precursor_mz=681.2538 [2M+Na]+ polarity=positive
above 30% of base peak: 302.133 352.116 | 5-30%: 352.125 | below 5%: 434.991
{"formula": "C16H19N5OS", "precursor_ion": "C32H38N10NaO2S2+", "instrument": "Bruker timsTOF Pro 2", "collision_energy": "40 eV", "ccs": "248.5"}
